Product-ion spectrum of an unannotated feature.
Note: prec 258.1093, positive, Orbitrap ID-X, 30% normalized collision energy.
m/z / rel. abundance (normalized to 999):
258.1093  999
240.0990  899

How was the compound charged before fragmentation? [M+Na]+
Elemental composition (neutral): C13H17NO3
Resolved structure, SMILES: CC(C)C1CCc2[nH]c(=O)c(C(=O)O)cc2C1
